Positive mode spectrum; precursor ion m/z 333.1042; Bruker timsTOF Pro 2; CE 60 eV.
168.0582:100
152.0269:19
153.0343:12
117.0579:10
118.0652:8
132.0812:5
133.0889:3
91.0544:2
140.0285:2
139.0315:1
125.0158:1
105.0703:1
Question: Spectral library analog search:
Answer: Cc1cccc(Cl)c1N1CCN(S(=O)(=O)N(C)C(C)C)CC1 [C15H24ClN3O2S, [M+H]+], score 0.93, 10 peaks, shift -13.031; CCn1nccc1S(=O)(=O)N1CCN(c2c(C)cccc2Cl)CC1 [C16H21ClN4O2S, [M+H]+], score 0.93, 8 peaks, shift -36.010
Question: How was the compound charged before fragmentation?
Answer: [M+H]+
Question: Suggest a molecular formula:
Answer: C14H21ClN2O3S
Question: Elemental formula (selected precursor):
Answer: C14H22ClN2O3S+
Question: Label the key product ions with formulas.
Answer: 168.0582 C9H11ClN+; 152.0269 C8H7ClN+; 133.0889 C9H11N+; 132.0812 C9H10N+; 118.0652 C8H8N+; 117.0579 C8H7N+
Question: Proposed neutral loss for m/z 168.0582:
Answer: C5H11NO3S
Question: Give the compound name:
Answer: 1-(2-chloro-6-methylphenyl)-4-(2-methoxyethanesulfonyl)piperazine
Question: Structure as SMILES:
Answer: COCCS(=O)(=O)N1CCN(c2c(C)cccc2Cl)CC1
